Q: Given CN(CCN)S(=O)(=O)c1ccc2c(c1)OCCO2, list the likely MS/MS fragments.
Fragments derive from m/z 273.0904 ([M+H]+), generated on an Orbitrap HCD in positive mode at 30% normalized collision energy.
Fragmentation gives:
44.0496 / 41 C2H6N+
58.0652 / 7 C3H8N+
135.0445 / 3 C8H7O2+
137.0381 / 5 C3H9N2O2S+
151.0392 / 12
153.0547 / 18
163.0504 / 26
166.9956 / 5
185.0063 / 2
199.0062 / 100 C8H7O4S+
256.0642 / 63 C11H14NO4S+
273.0912 / 4 C11H17N2O4S+
